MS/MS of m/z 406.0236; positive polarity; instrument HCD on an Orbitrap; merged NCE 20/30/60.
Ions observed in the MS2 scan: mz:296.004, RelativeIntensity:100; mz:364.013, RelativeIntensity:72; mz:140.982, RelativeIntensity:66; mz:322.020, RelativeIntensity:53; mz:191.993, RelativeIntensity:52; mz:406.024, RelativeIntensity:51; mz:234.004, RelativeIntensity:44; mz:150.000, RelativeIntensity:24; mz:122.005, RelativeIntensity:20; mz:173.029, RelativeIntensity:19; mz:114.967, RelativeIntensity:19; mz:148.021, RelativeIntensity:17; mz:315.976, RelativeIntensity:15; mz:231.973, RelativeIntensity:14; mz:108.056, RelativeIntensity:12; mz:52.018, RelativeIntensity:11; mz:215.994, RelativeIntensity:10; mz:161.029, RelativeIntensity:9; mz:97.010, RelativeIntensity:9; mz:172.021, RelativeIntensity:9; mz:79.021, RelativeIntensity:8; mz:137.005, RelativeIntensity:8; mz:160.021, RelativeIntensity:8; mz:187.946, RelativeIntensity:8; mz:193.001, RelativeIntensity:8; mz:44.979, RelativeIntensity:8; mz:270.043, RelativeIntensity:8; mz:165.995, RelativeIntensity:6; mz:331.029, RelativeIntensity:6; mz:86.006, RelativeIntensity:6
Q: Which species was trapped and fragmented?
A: [M+H]+
Q: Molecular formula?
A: C18H15NO4S3
Q: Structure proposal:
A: COc1ccc(S(=O)(=O)c2csc3c2NC(=O)CC3c2ccsc2)cc1
